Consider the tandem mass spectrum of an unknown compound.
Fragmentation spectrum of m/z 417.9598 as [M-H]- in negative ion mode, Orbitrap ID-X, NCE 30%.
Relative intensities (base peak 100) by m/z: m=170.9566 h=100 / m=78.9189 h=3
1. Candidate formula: C17H11BrClN3O3
2. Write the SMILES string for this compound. c1(NC(=O)c2cc(Cl)ccc2NC(=O)c2ccco2)ccc(Br)cn1
3. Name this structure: N-(2-{[(5-bromo-2-pyridinyl)amino]carbonyl}-4-chlorophenyl)-2-furamide
